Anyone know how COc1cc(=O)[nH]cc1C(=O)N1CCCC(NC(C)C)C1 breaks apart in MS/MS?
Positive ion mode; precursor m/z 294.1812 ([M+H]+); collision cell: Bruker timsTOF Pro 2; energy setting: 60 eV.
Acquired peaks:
152.035 <100> [C7H6NO3+] 92.998 <67> [C5HO2+] 84.082 <39> [C5H10N+] 124.040 <27> [C6H6NO2+]
120.009 <21> [C6H2NO2+] 125.024 <18> 109.029 <17> [C6H5O2+] 77.003 <14> [C5HO+]
122.025 <11> [C6H4NO2+] 94.030 <10> [C5H4NO+] 84.046 <7> [C4H6NO+] 109.017 <6> [C5H3NO2+]
108.045 <6> [C6H6NO+] 96.045 <6> [C5H6NO+] 81.022 <3> [C4H3NO+]
